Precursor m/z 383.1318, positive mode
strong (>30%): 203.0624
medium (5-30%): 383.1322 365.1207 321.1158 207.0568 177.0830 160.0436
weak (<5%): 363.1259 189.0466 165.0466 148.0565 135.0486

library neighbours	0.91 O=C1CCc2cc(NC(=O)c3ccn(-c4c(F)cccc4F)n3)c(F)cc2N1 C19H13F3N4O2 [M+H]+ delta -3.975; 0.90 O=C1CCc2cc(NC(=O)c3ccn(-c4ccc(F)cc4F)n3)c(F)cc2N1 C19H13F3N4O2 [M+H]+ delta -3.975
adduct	[M+H]+
candidate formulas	C20H16F2N4O2 (+1.0 ppm), C14H18F4N4O4 (-5.0 ppm), C14H21ClF2N4O4 (+6.8 ppm), C9H22ClF3N8OS (-8.5 ppm); 137 CHNOPSFCl formulas within 10 ppm
formula	C20H16F2N4O2
fragments	365.1207 C20H15F2N4O+, 363.1259 C20H16FN4O2+, 207.0568 C10H8FN2O2+, 160.0436 C9H5FN2+
smiles	n1(-c2ccc(F)cc2C)ccc(C(=O)Nc2cc3c(cc2F)NC(=O)CC3)n1
instrument	Bruker timsTOF Pro 2
collision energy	40 eV
ccs	200.4
